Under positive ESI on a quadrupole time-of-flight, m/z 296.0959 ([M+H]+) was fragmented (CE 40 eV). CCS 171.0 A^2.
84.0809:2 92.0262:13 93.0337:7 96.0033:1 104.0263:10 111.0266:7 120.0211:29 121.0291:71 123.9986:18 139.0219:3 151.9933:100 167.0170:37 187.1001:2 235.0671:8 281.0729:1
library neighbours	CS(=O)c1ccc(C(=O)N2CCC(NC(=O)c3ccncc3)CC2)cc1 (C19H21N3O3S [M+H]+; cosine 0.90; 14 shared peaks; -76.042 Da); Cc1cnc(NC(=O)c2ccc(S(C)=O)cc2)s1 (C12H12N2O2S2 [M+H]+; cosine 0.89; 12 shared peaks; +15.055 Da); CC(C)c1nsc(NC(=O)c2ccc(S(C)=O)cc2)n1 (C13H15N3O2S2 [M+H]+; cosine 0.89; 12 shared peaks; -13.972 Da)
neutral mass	295.0878
formula	C14H17NO4S
precursor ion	C14H18NO4S+
groups	carboxylic acid, amide, benzene ring, pyrrolidine
smiles	CS(=O)c1ccc(C(=O)N2CCC(C)(C(=O)O)C2)cc1
name	1-(4-methanesulfinylbenzoyl)-3-methylpyrrolidine-3-carboxylic acid
